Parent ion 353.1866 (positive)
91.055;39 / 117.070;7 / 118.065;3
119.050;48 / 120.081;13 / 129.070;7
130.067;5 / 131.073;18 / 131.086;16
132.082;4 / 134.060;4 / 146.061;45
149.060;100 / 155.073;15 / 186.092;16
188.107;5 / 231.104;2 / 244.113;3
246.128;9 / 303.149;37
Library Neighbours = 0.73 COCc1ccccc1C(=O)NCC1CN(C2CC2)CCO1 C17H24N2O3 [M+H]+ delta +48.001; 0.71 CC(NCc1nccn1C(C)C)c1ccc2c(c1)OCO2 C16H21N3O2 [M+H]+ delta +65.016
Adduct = [M+H]+
Neutral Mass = 352.1787
Candidate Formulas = C21H24N2O3 (+1.8 ppm), C11H22F2N8O3 (+2.9 ppm), C18H28ClF3O (+3.5 ppm), C15H25N6O2P (+4.7 ppm), C16H30FO5P (-6.1 ppm); 50 CHNOPSFCl formulas within 10 ppm
Formula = C21H24N2O3
Diagnostic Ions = 91.055 = benzyl/tropylium
Smiles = COCc1ccccc1C(=O)NCC1CC(=O)N(C)C1c1ccccc1
Instrument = Bruker timsTOF Pro 2
Collision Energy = 40 eV
Ccs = 180.4
